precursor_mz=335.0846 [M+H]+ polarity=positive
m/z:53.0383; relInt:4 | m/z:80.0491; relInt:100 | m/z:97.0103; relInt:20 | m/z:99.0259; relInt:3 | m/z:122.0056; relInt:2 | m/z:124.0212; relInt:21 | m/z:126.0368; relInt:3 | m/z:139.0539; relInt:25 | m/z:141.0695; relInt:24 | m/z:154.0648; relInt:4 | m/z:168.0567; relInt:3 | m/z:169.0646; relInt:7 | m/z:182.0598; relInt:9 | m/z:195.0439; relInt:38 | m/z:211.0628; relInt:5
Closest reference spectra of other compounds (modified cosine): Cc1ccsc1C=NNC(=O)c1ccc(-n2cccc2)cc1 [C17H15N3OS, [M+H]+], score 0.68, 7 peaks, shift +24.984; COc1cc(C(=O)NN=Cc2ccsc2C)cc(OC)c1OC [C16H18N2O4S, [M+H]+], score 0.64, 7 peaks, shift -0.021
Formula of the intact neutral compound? C19H14N2O2S
Major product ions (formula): 195.0439 C13H7O2+, 182.0598 C12H8NO+, 169.0646 C12H9O+, 124.0212 C6H6NS+, 97.0103 C5H5S+
SMILES: N(=Cc1sccc1C)NC(=O)c1cc2c(ccc3ccccc32)o1
MS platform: Orbitrap ID-X
Energy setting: NCE 60
